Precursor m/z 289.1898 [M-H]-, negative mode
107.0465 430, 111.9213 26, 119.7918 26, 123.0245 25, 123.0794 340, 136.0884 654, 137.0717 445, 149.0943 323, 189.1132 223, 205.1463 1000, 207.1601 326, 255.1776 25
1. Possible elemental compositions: C13H22N8 (+1.1 ppm), C10H23FN8O (-2.8 ppm), C12H27ClN6 (-5.2 ppm), C12H26N4O4 (+5.8 ppm), C17H26N2O2 (-8.1 ppm); 6 CHNOPSFCl formulas within 10 ppm
2. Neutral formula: C13H22N8
3. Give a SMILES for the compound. CC(C)c1nc(C2CCCCN2Cc2nnnn2C)n[nH]1
4. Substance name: 1-[(1-methyl-1H-1,2,3,4-tetrazol-5-yl)methyl]-2-[5-(propan-2-yl)-1H-1,2,4-triazol-3-yl]piperidine
5. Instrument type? Bruker timsTOF Pro 2
6. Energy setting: 40 eV
7. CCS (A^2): 170.0
